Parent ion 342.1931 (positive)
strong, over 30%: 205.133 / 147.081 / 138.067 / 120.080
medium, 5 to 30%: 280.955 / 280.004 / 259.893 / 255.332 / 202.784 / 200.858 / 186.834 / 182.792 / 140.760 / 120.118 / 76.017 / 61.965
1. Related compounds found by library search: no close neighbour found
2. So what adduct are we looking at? [M+H]+
3. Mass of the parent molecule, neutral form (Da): 341.1852
4. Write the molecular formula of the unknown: C18H23N5O2
5. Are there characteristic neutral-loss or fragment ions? 120.080 = phenylalanine immonium
6. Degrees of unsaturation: 10
7. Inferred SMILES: Cc1cc(NC(=O)NC(Cc2ccccc2)C(=O)NC2CC2)n(C)n1
8. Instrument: Bruker timsTOF Pro 2
9. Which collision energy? 20 eV
10. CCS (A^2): 261.7
